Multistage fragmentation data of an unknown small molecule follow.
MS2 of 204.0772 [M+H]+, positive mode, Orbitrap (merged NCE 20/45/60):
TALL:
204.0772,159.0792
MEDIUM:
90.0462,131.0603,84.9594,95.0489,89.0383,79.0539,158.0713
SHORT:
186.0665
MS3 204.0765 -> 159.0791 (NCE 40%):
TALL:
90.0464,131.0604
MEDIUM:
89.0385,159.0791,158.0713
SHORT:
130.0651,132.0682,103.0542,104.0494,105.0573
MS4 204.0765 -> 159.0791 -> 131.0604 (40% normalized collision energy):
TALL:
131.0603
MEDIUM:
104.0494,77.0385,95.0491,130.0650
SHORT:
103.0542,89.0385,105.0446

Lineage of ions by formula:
C10H10N3O2+ -(CHO2)-> C9H9N3+ -(CH2N)-> C8H7N2+
formula	C10H9N3O2
smiles	O=C(O)Cc1ccc(-n2cnnc2)cc1
